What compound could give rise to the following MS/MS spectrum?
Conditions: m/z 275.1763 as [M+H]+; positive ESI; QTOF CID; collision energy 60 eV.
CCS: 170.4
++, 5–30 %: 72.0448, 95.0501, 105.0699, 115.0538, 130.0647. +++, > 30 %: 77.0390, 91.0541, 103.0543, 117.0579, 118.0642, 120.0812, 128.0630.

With [M+H]+ as the ion type, we get M = 275.1763 - 1.0073 = 274.1690.
Mass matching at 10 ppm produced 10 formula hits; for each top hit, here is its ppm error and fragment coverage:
C9H22N8S +0.8 ppm, 49%
C13H23FN2O3 -0.9 ppm, 17%
C16H22N2O2 +3.3 ppm, 100%
C9H19FN8O +8.9 ppm, 67%
C11H20F2N6 -9.9 ppm, 60%
Selected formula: C16H22N2O2 (error +3.3 ppm, RDBE 7).
Fragment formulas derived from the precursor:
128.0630 C10H8+, loss of C6H15N2O2
120.0812 C8H10N+, loss of C8H13NO2
118.0642 C8H8N+, loss of C8H15NO2
117.0579 C8H7N+, loss of C8H16NO2
103.0543 C8H7+, loss of C8H16N2O2
91.0541 C7H7+, loss of C9H16N2O2; benzyl/tropylium
77.0390 C6H5+, loss of C10H18N2O2; phenyl
Substructure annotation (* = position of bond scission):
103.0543 *CC(*)c1ccccc1
91.0541 *C(*)c1ccccc1
77.0390 *c1ccccc1
Compound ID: 2-cyclobutyl-2-hydroxy-1-(3-phenylpiperazin-1-yl)ethan-1-one; molecular formula C16H22N2O2; SMILES O=C(C(O)C1CCC1)N1CCNC(c2ccccc2)C1
